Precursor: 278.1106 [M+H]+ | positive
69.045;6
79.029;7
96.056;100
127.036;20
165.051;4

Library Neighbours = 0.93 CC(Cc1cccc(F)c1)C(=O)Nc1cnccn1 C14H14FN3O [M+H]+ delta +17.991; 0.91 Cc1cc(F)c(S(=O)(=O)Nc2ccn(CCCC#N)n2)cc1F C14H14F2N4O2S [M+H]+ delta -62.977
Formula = C14H13F2N3O
Fragments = 165.051 C10H7F2+; 127.036 C7H5F2+; 96.056 C4H6N3+; 79.029 C4H3N2+
Rdbe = 9
Smiles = O=C(CCCc1ccc(F)c(F)c1)Nc1cnccn1
Instrument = Bruker timsTOF Pro 2
Collision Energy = 40 eV
Ccs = 153.7
